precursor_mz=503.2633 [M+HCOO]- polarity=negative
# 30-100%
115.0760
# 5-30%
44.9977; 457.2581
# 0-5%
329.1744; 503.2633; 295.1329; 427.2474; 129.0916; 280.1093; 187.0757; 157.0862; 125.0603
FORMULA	C27H38O6
SMILES	CC(C)(C)CC(=O)OCC(=O)C1(O)CCC2C3CCC4=CC(=O)C=CC4(C)C3C(O)CC21C
NAME	prednisolone tebutate
INSTRUMENT	Orbitrap ID-X, MSn scans merged into one pseudo-MS2
COLLISION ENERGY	NCE 15/20/40/60 merged
